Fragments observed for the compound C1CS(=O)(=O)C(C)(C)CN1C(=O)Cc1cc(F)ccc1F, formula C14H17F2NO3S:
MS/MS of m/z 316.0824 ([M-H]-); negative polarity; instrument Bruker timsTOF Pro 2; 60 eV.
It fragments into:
107.029; 100 <C7H4F->
127.035; 73 <C7H5F2->
107.031; 42
63.963; 19 <O2S->
113.000; 16
127.041; 10
CCS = 169.1
